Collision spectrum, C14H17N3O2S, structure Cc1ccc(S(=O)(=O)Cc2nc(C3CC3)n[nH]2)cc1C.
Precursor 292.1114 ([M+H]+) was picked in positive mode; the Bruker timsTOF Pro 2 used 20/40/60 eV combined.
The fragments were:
(292.1118, 1.000) C14H18N3O2S+
(123.0798, 0.853)
(153.0376, 0.497) C8H9OS+
(122.0721, 0.261) C6H8N3+
(68.0497, 0.128)
(91.0548, 0.079) C7H7+
(95.0484, 0.043)
(105.0705, 0.040) C8H9+
Collision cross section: 172.1
